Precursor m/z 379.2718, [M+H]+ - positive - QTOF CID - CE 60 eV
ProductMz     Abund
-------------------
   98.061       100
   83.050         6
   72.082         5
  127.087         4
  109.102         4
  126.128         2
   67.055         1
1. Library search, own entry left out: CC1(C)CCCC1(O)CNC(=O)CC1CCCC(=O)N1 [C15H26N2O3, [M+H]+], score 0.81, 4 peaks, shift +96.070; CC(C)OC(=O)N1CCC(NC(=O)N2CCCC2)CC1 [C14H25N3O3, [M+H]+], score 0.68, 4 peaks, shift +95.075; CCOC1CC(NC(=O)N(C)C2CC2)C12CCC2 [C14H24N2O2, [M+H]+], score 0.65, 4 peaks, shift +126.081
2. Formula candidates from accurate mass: C20H34N4O3 (+3.8 ppm), C18H36F2N4S (+4.4 ppm), C20H42O2S2 (+5.0 ppm), C19H38O7 (+7.3 ppm); 19 CHNOPSFCl formulas within 10 ppm
3. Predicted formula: C20H34N4O3
4. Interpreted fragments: 127.087 C6H11N2O+, 109.102 C8H13+, 98.061 C5H8NO+, 83.050 C5H7O+, 72.082 C4H10N+
5. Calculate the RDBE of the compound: 6
6. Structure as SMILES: CC1CC1C(=O)NCC1CCC(CNC(=O)CNC(=O)N2CCCC2)CC1
